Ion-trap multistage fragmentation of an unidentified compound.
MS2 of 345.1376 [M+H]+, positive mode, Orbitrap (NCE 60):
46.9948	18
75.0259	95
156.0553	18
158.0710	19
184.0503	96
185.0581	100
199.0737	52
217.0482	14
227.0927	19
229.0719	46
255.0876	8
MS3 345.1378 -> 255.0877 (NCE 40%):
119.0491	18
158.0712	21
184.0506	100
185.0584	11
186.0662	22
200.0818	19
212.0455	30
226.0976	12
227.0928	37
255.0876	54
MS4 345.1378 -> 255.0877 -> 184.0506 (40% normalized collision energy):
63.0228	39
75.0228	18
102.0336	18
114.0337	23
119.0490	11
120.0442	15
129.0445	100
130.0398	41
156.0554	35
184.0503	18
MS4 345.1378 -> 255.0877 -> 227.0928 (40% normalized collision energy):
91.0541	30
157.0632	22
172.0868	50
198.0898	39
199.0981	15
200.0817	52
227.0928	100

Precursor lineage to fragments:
C17H21N4O2S+ -(C4H10S)-> C13H11N4O2+ -(C3H5NO)-> C10H6N3O+
C17H21N4O2S+ -(C4H10S)-> C13H11N4O2+ -(CO)-> C12H11N4O+
Q: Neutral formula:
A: C17H20N4O2S
Q: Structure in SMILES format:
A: c1coc(-c2cc(C(=O)NCCSC)c3cnn(C(C)C)c3n2)c1
